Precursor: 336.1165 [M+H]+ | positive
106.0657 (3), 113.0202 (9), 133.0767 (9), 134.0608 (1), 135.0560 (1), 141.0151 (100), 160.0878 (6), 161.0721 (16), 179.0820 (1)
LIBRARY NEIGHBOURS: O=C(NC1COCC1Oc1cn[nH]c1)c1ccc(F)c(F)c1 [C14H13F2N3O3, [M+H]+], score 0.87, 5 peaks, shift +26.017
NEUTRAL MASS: 335.1081
CANDIDATE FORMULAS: C16H15F2N3O3 (+3.2 ppm), C14H17F4N3S (+3.9 ppm), C14H15ClFN7 (+9.2 ppm); 67 CHNOPSFCl formulas within 10 ppm
FORMULA: C16H15F2N3O3
FRAGMENTS: 141.0151 C7H3F2O+, 113.0202 C6H3F2+
SMILES: O=C(O)c1cn[nH]c1C1CCCCN1C(=O)c1cccc(F)c1F
INSTRUMENT: Bruker timsTOF Pro 2
COLLISION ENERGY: 40 eV
